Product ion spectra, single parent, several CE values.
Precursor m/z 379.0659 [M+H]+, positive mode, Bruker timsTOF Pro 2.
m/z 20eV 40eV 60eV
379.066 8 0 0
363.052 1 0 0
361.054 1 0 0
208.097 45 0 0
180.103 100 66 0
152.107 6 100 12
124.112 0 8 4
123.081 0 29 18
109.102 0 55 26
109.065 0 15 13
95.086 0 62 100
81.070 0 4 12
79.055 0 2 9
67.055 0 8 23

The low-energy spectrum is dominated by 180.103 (C10H14NO2+), the high-energy spectrum by 95.086 (C7H11+).
{"fragments": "208.097 C11H14NO3+; 180.103 C10H14NO2+; 152.107 C9H14NO+; 123.081 C8H11O+; 109.102 C8H13+; 109.065 C7H9O+; 95.086 C7H11+; 81.070 C6H9+", "formula": "C17H19BrN2O3", "smiles": "O=C(CN1C(=O)CC2(CCCCC2)C1=O)Nc1cccc(Br)c1"}
